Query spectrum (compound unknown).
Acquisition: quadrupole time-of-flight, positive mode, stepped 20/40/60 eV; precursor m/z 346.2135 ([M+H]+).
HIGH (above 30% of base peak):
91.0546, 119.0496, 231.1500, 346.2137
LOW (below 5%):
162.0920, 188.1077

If [M+H]+ is correct, the neutral compound is 346.2135 - 1.0073 = 345.2062 Da.
My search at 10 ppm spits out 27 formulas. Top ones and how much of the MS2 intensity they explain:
C19H27N3O3 +2.8 ppm, 100%
C13H28N7O2P +5.8 ppm, 98%
C12H24FN9O2 +7.3 ppm, 98%
Tied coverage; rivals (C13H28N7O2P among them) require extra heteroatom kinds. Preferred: C19H27N3O3, +2.8 ppm, RDBE 8.
With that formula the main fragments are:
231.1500 C14H19N2O+, loss of C5H9NO2
188.1077 C12H14NO+, loss of C7H14N2O2
162.0920 C10H12NO+, loss of C9H16N2O2
119.0496 C8H7O+, loss of C11H21N3O2
91.0546 C7H7+, loss of C12H21N3O3
Substructure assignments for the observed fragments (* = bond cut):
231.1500 *C(C)N1CCN(C(=O)c2ccc(C)cc2)CC1
188.1077 *CCN(CC*)C(=O)c1ccc(C)cc1
119.0496 *C(=O)c1ccc(C)cc1
91.0546 *c1ccc(C)cc1
Our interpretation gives 2-[4-(4-methylbenzoyl)piperazin-1-yl]-1-(morpholin-4-yl)propan-1-one (C19H27N3O3): Cc1ccc(C(=O)N2CCN(C(C)C(=O)N3CCOCC3)CC2)cc1
